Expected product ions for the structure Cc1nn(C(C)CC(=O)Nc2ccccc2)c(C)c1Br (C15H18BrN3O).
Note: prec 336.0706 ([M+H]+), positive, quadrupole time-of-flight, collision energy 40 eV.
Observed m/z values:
intense [over 30%]: 69.034 94.065 162.092 174.987 | moderate [5 to 30%]: 77.039 92.050 96.068 120.045 122.084 144.082 201.003 | faint [up to 5%]: 95.060 120.081 243.013
